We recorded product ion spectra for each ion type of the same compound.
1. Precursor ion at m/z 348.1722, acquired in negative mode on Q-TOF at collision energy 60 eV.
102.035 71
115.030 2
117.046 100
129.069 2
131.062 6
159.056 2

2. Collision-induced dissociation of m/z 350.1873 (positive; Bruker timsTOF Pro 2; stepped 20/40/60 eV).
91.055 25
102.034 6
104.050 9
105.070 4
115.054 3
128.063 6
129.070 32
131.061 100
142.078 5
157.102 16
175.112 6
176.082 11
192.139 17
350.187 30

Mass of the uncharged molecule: 349.1795 from 348.1722 as [M-H]-, 349.1800 from 350.1873 as [M+H]+.
Anyone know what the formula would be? C21H23N3O2. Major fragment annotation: from the [M-H]- precursor, 131.062 C8H7N2-; 117.046 C7H5N2-; 102.035 C7H4N-. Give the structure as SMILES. N#Cc1ccc(NCC(=O)NCC2(c3ccccc3)CCOCC2)cc1.
